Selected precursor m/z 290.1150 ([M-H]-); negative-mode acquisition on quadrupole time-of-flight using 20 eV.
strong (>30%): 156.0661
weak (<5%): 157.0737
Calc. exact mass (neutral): 291.1219. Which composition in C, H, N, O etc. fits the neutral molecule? C14H17N3O4. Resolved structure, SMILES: C1OCC2CN(C(=O)Nc3ccncc3C)CC12C(=O)O. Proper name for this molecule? rac-(3aR,6aR)-5-[(3-methylpyridin-4-yl)carbamoyl]-hexahydro-1H-furo[3,4-c]pyrrole-3a-carboxylic acid.
